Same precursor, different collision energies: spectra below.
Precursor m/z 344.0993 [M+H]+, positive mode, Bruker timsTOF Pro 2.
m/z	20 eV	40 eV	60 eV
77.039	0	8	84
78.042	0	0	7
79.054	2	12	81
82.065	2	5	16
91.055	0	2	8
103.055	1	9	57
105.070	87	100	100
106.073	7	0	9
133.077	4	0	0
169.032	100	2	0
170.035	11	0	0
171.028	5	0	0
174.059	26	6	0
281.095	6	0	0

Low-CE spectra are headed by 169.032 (C8H9O2S+); high-CE spectra are headed by 105.070 (C8H9+).
What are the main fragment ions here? 174.059 C7H12NO2S+, 169.032 C8H9O2S+, 105.070 C8H9+, 103.055 C8H7+, 82.065 C5H8N+, 79.054 C6H7+, 77.039 C6H5+. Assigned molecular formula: C15H21NO4S2. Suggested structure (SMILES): Cc1ccc(S(=O)(=O)N(C2CC2)C2CCS(=O)(=O)C2)c(C)c1.
